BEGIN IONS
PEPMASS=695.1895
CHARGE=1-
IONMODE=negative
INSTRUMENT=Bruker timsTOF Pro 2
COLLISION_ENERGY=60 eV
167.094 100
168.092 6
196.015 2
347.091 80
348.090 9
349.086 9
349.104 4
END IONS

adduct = [2M-H]-
formula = C16H17ClN4O3
fragments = 347.091 C16H16ClN4O3-, 167.094 C7H11N4O-
groups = amide, benzene ring, piperidine, aryl chloride
smiles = O=C(C1Cc2cc(Cl)ccc2O1)N1CCC(c2nc(=O)[nH][nH]2)CC1
